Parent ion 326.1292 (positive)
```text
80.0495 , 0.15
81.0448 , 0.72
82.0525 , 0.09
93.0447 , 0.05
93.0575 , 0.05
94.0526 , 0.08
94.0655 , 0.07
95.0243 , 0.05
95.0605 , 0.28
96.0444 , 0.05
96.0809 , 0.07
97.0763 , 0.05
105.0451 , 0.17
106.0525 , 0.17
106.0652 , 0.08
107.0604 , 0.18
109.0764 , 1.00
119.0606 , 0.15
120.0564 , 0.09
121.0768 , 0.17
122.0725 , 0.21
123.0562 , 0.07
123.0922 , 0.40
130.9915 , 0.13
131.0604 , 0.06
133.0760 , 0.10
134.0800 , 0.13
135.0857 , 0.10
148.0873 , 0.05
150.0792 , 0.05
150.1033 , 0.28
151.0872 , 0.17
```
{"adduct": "[M+H]+", "neutral_mass": "325.1209", "candidate_formulas": "C13H17ClFN7 (+0.4 ppm), C13H19N5O3S (+3.3 ppm), C16H15F4N3 (+5.3 ppm); 46 CHNOPSFCl formulas within 10 ppm", "formula": "C13H19N5O3S", "fragments": "123.0922 C7H11N2+, 109.0764 C6H9N2+, 81.0448 C4H5N2+", "smiles": "CCn1cc(C2OCCCC2NS(=O)(=O)c2ncc[nH]2)cn1", "instrument": "Bruker timsTOF Pro 2", "collision_energy": "60 eV"}
